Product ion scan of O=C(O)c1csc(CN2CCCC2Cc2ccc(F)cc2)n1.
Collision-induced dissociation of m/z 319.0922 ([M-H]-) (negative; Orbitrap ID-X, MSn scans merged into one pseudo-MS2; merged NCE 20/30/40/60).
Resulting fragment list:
BEGIN PEAKS
275.1021 : 1.00 (C15H16FN2S-)
56.9802 : 0.30
57.9756 : 0.15
107.0615 : 0.13
165.0491 : 0.09 (C8H9N2S-)
109.0459 : 0.07 (C7H6F-)
END PEAKS
